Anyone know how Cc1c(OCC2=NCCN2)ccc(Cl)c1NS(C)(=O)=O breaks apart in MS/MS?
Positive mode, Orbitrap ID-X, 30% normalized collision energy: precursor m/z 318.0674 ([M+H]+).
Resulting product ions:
318.0674=0.089 / 239.0821=0.551 / 224.0588=0.020 / 222.0793=0.027 / 203.1054=0.082 / 195.0320=0.043 / 85.0759=0.068 / 84.0681=1.000
